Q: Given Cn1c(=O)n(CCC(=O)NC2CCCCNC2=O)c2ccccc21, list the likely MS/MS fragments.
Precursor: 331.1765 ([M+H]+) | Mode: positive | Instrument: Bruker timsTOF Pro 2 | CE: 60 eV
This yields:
- MAJOR (over 30%): 133.077 [C8H9N2+],161.072 [C9H9N2O+]
- MODERATE (5 to 30%): 92.050 [C6H6N+],149.072 [C8H9N2O+]
- MINOR (up to 5%): 84.081 [C5H10N+]
CCS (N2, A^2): 182.0
